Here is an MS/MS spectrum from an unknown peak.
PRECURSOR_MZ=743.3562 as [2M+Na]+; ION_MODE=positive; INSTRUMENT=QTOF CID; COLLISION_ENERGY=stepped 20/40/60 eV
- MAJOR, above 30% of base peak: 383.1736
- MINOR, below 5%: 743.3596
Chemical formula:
C23H24N2O2
Write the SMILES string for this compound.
O=C1CCCC(C(=O)NCC2CC3c4ccccc4C2c2ccccc23)N1
